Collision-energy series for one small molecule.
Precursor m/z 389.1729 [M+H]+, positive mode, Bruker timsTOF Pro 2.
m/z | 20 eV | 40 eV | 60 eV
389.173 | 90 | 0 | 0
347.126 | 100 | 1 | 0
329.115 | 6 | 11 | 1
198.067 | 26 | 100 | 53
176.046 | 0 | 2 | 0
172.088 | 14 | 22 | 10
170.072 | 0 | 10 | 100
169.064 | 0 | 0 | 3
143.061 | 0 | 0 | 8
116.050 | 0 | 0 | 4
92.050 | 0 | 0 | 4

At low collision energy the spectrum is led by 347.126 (C18H15N6O2+); at high energy, 170.072 (C10H8N3+) takes over.
Question: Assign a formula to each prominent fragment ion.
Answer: 347.126 C18H15N6O2+, 329.115 C18H13N6O+, 198.067 C11H8N3O+, 172.088 C10H10N3+, 170.072 C10H8N3+
Question: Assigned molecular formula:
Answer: C21H20N6O2
Question: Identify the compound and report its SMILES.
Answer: CC(C)n1nc(-c2ccco2)cc1NC(=O)c1ccc(Nc2ncccn2)cc1
